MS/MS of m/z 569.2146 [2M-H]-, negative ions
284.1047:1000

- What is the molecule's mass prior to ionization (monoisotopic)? 285.1113
- Neutral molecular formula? C15H15N3O3
- Identify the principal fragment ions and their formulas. 284.1047 C15H14N3O3-
- Instrument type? Bruker timsTOF Pro 2
- CE: 20 eV
- CCS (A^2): 227.3
